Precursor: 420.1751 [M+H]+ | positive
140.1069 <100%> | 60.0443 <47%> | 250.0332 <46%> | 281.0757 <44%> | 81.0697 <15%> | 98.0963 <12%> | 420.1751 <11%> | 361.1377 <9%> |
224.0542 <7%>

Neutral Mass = 419.1679
Candidate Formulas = C21H26FN3O3S (-0.2 ppm), C17H25N9S2 (+0.9 ppm), C21H24ClF2N5 (-2.4 ppm), C16H21F4N7O2 (-3.5 ppm), C23H27ClFNO3 (+3.5 ppm); 68 CHNOPSFCl formulas within 5 ppm
Formula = C21H26FN3O3S
Smiles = COc1ccc(-c2nc(C)c(C(=O)N(C)C3CCC(NC(C)=O)CC3)s2)c(F)c1
Instrument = Orbitrap ID-X
Collision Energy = NCE 30%
